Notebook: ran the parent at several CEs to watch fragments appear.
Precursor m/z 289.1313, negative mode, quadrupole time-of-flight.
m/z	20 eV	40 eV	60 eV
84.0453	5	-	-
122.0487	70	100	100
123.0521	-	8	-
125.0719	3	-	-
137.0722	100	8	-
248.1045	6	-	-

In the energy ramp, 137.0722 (C7H9N2O-) starts as the base peak and 122.0487 (C6H6N2O-) ends as it.
Adduct: [M-H]-
Fragments: 137.0722 C7H9N2O-; 122.0487 C6H6N2O-
Formula: C14H18N4O3
Name: 3-(5-ethyl-3-methyl-1,2-oxazol-4-yl)-1-(2-methoxy-5-methylpyridin-3-yl)urea
Smiles: CCc1onc(C)c1NC(=O)Nc1cc(C)cnc1OC
